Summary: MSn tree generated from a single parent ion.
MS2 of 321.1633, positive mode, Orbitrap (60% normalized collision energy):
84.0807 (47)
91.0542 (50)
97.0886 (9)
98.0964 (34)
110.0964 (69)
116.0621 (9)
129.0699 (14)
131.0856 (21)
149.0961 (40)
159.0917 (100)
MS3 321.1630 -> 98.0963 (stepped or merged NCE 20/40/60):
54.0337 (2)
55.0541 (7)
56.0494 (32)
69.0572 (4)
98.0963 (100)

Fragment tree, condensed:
C17H25N2O2S+ -(C11H13NO2S)-> C6H12N+
Adduct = [M+H]+
Formula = C17H24N2O2S
Smiles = O=S(=O)(c1ccc2c(c1)CCCC2)N1CC(N2CCCC2)C1
